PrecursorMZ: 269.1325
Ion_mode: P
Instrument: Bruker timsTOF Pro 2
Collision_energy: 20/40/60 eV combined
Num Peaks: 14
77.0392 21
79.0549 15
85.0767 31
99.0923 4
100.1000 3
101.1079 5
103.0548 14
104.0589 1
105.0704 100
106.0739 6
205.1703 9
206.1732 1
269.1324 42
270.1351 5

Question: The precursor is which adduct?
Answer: [M+H]+
Question: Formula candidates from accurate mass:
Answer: C13H17F5 (+0.7 ppm), C13H20N2O2S (+2.5 ppm), C11H22FO4P (+4.7 ppm), C10H18F2N2O4 (+6.6 ppm), C15H18F2O2 (-8.4 ppm); 18 CHNOPSFCl formulas within 10 ppm
Question: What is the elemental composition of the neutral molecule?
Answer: C13H20N2O2S
Question: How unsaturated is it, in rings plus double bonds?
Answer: 5
Question: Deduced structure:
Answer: CC1CNCCN1S(=O)(=O)CCc1ccccc1
